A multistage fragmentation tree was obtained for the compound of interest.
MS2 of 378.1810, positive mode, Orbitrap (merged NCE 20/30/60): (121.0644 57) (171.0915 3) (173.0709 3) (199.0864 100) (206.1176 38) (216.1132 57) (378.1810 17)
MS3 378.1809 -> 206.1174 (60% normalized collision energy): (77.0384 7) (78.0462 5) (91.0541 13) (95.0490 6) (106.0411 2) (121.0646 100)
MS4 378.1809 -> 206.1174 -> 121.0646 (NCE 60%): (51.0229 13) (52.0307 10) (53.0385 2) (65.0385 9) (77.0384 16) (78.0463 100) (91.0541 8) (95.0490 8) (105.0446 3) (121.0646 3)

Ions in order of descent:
C22H24N3O3+ -(C10H8N2O)-> C12H16NO2+ -(C4H7NO)-> C8H9O+
Adduct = [M+H]+
Formula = C22H23N3O3
Smiles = c1cc(-c2ccccc2)nn(CCNC(=O)CCc2ccc(OC)cc2)c1=O
